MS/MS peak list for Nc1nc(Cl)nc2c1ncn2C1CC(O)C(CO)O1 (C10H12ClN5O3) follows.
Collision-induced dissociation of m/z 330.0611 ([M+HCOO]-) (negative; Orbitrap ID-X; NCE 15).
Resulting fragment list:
44.9976; 44 / 168.0073; 3 / 284.0545; 100 [C10H11ClN5O3-]
